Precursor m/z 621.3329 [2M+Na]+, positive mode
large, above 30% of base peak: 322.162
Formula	C15H25NO5
Precursor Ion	C30H50N2NaO10+
Fragments	322.162 C15H25NNaO5+
Instrument	Bruker timsTOF Pro 2
Collision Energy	20/40/60 eV combined
Ccs	236.6
